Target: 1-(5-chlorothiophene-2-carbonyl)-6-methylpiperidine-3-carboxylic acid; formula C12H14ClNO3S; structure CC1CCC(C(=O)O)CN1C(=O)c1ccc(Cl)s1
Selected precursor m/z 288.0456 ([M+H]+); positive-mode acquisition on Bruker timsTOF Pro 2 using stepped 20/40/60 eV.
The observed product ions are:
(72.984, 17)  (98.097, 11) [C6H12N+]  (116.956, 9) [C4H2ClS+]  (126.092, 17) [C7H12NO+]  (144.951, 100) [C5H2ClOS+]
(288.046, 8) [C12H15ClNO3S+]
CCS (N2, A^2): 159.0
